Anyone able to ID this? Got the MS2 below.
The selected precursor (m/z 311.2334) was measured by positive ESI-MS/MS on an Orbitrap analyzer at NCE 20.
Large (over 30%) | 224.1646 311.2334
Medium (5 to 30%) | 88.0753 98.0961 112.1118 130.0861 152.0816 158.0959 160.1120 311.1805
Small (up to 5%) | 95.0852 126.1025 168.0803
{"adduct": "[M+H]+", "formula": "C17H30N2O3", "smiles": "O=C(NCC1(N2CCOCC2)CCCCC1)C1CCCOC1"}
